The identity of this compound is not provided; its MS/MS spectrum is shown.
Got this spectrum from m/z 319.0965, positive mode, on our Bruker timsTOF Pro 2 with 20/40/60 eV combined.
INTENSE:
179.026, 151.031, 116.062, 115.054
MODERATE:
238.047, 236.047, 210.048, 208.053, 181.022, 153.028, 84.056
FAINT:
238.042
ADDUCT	[M+H]+
NEUTRAL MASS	318.0884
PRECURSOR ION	C15H16ClN4O2+
FRAGMENTS	151.031 C9H8Cl+, 116.062 C9H8+, 115.054 C9H7+
FORMULA	C15H15ClN4O2
RDBE	10
GROUPS	amide, benzene ring, pyrazole, aryl chloride
SMILES	O=C(CNC(=O)C1(c2cccc(Cl)c2)CC1)Nc1cn[nH]c1
